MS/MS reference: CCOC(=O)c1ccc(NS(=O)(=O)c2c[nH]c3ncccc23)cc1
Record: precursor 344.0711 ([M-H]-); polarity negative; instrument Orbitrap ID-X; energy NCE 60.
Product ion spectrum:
316.0399 (I=0.030)
272.0503 (I=0.039)
271.0423 (I=0.028)
208.0883 (I=0.026)
207.0804 (I=0.027)
180.0002 (I=0.028)
163.0641 (I=0.132)
135.0328 (I=0.041)
134.0250 (I=0.063)
132.0332 (I=0.084)
117.0460 (I=1.000)
116.0383 (I=0.048)
90.0351 (I=0.028)
